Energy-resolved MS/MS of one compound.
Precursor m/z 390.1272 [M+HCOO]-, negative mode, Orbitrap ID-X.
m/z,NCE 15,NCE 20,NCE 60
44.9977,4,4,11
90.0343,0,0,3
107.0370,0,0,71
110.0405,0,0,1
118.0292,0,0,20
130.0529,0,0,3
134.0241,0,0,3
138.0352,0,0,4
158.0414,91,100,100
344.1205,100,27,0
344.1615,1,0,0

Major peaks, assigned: 344.1205 C18H16F2N3O2-; 118.0292 C7H4NO-; 107.0370 C6H5NO-
Identify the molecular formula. C18H17F2N3O2
Connectivity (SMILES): CCn1cc(NC(=O)Nc2ccc(OC(F)F)cc2)c2ccccc21
